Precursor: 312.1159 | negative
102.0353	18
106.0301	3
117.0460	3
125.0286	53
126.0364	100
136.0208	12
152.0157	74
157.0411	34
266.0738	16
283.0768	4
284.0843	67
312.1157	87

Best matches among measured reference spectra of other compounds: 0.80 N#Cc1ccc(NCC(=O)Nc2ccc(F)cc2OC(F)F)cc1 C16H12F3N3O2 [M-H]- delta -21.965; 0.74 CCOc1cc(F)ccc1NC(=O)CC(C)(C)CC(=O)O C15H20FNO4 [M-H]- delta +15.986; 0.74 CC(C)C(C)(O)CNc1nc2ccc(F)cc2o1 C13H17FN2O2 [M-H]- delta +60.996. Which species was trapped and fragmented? [M-H]-. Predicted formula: C17H16FN3O2. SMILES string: CCOc1cc(F)ccc1NC(=O)CNc1ccc(C#N)cc1. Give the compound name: 2-[(4-cyanophenyl)amino]-N-(2-ethoxy-4-fluorophenyl)acetamide. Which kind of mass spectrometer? Bruker timsTOF Pro 2. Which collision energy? 20/40/60 eV combined. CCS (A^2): 175.6.
